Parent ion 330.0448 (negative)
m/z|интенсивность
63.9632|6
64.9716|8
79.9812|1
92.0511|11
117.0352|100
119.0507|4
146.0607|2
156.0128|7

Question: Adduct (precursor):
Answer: [M-H]-
Question: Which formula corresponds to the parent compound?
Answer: C16H13NO5S
Question: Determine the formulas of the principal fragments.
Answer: 156.0128 C6H6NO2S-; 119.0507 C8H7O-; 117.0352 C8H5O-; 64.9716 HO2S-; 63.9632 O2S-
Question: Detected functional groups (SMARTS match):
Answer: carboxylic acid, sulfonamide, benzene ring, furan
Question: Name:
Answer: 3-{[(1-benzofuran-2-yl)methyl]sulfamoyl}benzoic acid
Question: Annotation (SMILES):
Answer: O=C(O)c1cccc(S(=O)(=O)NCc2cc3ccccc3o2)c1
Question: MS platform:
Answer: Bruker timsTOF Pro 2
Question: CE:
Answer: 60 eV
Question: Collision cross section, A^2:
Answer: 171.4
